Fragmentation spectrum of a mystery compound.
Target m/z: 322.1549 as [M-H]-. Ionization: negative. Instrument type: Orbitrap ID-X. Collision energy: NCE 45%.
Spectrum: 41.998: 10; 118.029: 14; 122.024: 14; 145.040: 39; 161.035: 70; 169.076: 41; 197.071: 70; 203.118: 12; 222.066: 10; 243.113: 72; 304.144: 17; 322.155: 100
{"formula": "C19H21N3O2", "smiles": "O=C(Nc1ccccc1C(=O)NC1CCCCC1)c1ccncc1"}
